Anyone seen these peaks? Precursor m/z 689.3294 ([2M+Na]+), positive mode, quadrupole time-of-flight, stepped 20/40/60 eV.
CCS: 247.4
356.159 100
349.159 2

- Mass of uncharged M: 333.1689
- Which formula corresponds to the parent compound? C17H23N3O4
- For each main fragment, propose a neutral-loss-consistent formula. 356.159 C17H23N3NaO4+
